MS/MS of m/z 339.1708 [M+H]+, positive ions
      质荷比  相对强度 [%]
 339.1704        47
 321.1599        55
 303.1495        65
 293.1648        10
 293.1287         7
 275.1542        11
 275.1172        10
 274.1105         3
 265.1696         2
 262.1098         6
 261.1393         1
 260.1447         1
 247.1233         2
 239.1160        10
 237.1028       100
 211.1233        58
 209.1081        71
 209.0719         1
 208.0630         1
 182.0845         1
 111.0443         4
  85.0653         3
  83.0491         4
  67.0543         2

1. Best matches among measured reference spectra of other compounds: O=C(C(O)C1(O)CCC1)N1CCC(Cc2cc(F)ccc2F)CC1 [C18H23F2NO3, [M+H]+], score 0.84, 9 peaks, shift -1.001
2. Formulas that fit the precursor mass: C20H22N2O3 (+1.4 ppm), C14H28Cl2N4O (-1.5 ppm), C20H22F4 (-6.6 ppm), C17H26N2O3S (-8.5 ppm), C16H18N8O (+9.4 ppm); 45 CHNOPSFCl formulas within 10 ppm
3. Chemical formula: C20H22N2O3
4. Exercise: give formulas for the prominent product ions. 303.1495 C20H19N2O+; 237.1028 C15H13N2O+; 209.1081 C14H13N2+
5. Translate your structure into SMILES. c12ccccc1c1cc(NC(=O)C(O)C3(O)CCC3)ccc1n2CC
6. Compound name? N-(9-ethyl-9H-carbazol-3-yl)-2-hydroxy-2-(1-hydroxycyclobutyl)acetamide
7. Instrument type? Bruker timsTOF Pro 2
8. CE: 20 eV
9. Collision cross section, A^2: 188.4
